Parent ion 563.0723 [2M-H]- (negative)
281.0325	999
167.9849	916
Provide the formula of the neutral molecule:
C8H9F3N4O2S
Annotation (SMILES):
O=C(Nc1nnc(C(F)(F)F)s1)NC1CC(O)C1
Identify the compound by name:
3-[(1s,3s)-3-hydroxycyclobutyl]-1-[5-(trifluoromethyl)-1,3,4-thiadiazol-2-yl]urea
Which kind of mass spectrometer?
Bruker timsTOF Pro 2
Which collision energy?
40 eV
Collision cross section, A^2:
216.1
